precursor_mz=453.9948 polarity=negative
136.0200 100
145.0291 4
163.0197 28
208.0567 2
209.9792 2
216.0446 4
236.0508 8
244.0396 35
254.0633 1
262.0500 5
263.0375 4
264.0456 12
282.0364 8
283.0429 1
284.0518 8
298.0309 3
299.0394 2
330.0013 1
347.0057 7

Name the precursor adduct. [M+Cl]-. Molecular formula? C17H10F5NO4S. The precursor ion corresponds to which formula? C17H10ClF5NO4S-. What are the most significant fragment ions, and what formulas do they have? 284.0518 C16H8F2NO2-, 163.0197 C9H4FO2-, 136.0200 C7H3FNO-. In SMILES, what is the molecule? FC1(F)Cc2c(Oc3cc(F)cc(C#N)c3)ccc(S(=O)(=O)C(F)F)c2C1O. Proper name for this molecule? (Rac)-PT2399. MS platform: Orbitrap ID-X. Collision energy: 60% (normalized).
